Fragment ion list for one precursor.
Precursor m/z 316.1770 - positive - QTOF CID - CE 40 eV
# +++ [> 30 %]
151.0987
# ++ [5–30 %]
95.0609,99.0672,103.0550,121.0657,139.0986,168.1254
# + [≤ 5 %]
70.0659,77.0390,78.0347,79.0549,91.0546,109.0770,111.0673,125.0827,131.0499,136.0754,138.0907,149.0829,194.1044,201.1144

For [M+H]+ the neutral molecule weighs 316.1770 - 1.0073 = 315.1697.
Note: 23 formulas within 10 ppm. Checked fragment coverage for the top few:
C16H21N5O2 +0.6 ppm, 100%
C13H22FN5O3 -3.0 ppm, 100%
C11H22ClN9 +3.3 ppm, 100%
C14H26N3O3P -4.6 ppm, 99%
The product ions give C16H21N5O2 and C11H22ClN9 the same support; formula: C16H21N5O2 (+0.6 ppm, RDBE 9).
The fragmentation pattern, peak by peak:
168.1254 C7H14N5+, loss of C9H8O2
151.0987 C7H11N4+, loss of C9H11NO2
121.0657 C8H9O+, loss of C8H13N5O
103.0550 C8H7+, loss of C8H15N5O2
99.0672 C3H7N4+, loss of C13H15NO2
Observed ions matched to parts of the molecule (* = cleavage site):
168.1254 *N1CCCC1c1nc(N)n(C)n1
121.0657 *C(CO)c1ccccc1
103.0550 *CC(*)c1ccccc1
99.0672 *c1nc(N)n(C)n1
Confirmed: Cn1nc(C2CCCN2C(=O)C(CO)c2ccccc2)nc1N (C16H21N5O2).
